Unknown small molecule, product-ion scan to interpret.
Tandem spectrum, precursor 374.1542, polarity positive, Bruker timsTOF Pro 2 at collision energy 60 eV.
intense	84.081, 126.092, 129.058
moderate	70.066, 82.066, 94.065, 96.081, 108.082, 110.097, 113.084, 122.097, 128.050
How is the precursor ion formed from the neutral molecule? [M+H]+. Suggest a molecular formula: C19H23N3O3S. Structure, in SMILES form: CC(=O)N(CC1CCCN1S(=O)(=O)c1cccc2cnccc12)C1CC1.
